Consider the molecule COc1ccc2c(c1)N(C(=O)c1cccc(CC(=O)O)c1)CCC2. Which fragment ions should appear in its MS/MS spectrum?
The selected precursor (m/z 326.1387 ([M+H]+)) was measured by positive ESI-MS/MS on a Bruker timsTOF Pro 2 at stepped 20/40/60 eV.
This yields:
77.0391 [162] / 79.0548 [240] / 89.0389 [173] / 91.0545 [36] / 107.0495 [73]
117.0339 [33] / 119.0495 [81] / 135.0445 [183] / 136.0764 [30] / 162.0554 [89]
163.0399 [1000] / 164.1072 [38] / 280.1334 [212] / 326.1392 [904]
Ion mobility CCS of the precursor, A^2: 174.2
